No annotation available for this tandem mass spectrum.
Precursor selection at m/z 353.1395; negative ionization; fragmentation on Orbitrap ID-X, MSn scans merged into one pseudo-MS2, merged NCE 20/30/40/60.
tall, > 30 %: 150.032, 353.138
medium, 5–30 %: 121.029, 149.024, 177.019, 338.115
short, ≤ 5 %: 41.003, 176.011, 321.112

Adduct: [M-H]-
Formula: C21H22O5
Class: Linear 1,3-diarylpropanoids / Chalcones and dihydrochalcones
Smiles: COc1c(C=CC(=O)c2ccc(O)c(CC=C(C)C)c2)ccc(O)c1O
Name: Licochalcone D
Main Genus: Glycyrrhiza
